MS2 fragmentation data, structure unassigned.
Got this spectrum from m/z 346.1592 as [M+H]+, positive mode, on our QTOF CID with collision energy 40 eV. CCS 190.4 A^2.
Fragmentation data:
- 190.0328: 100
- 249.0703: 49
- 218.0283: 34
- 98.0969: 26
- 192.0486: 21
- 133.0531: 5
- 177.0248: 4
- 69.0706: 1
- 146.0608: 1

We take [M+H]+, so the intact neutral weighs 346.1592 - 1.0073 = 345.1519 Da.
Exam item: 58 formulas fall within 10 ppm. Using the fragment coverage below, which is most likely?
C9H25FN7O2PS +2.1 ppm, 100%
C12H22F3N3O5 +2.2 ppm, 97%
C18H23N3O2S +2.4 ppm, 100%
C10H19N9O5 +2.9 ppm, 100%
C13H24ClN7S +4.9 ppm, 100%
Although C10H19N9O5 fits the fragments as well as C18H23N3O2S does, the formula is C18H23N3O2S (+2.4 ppm, RDBE 9).
Annotated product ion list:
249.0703 C12H13N2O2S+, loss of C6H11N
218.0283 C11H8NO2S+, loss of C7H16N2
192.0486 C10H10NOS+, loss of C8H14N2O
190.0328 C10H8NOS+, loss of C8H16N2O
177.0248 C9H7NOS+, loss of C9H17N2O
98.0969 C6H12N+, loss of C12H12N2O2S
Possible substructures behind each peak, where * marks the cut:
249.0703 *N(C)C(=O)c1cnc(-c2ccc(OC)cc2)s1
218.0283 *C(=O)c1cnc(-c2ccc(OC)cc2)s1
192.0486 *c1cnc(-c2ccc(OC)cc2)s1
190.0328 *c1cnc(-c2ccc(OC)cc2)s1
The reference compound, COc1ccc(-c2ncc(C(=O)N(C)C3CCNCC3C)s2)cc1, has the formula C18H23N3O2S.
